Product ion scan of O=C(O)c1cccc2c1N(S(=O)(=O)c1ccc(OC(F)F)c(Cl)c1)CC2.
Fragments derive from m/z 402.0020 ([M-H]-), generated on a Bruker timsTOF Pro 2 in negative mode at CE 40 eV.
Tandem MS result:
116.051 / 4 "C8H6N-"; 118.066 / 11 "C8H8N-"; 126.995 / 100 "C6H4ClO-"; 141.983 / 5; 172.981 / 6; 176.992 / 29; 190.066 / 5; 192.986 / 4; 208.077 / 9; 226.043 / 6; 240.954 / 56 "C7H4ClF2O3S-"; 242.037 / 10; 243.045 / 6; 256.949 / 35; 272.038 / 5; 358.011 / 22 "C15H11ClF2NO3S-"
